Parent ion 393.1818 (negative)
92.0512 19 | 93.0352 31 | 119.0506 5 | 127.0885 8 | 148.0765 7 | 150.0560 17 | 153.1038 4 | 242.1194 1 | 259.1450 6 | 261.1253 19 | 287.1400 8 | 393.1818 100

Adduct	[M-H]-
Neutral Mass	394.1893
Formula	C23H26N2O4
Smiles	O=C(NC1COc2ccccc2C1)C1CCN(C(=O)COc2ccccc2)CC1
Instrument	Bruker timsTOF Pro 2
Collision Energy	20/40/60 eV combined
Ccs	204.9
